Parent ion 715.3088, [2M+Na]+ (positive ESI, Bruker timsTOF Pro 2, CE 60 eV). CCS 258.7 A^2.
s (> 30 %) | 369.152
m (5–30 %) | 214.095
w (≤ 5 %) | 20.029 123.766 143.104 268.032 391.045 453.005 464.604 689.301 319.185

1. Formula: C18H20F2N4O
2. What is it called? N-({1-[(2,5-difluorophenyl)methyl]azetidin-2-yl}methyl)-1H,4H,5H,6H-cyclopenta[c]pyrazole-3-carboxamide
3. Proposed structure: O=C(NCC1CCN1Cc1cc(F)ccc1F)c1n[nH]c2c1CCC2
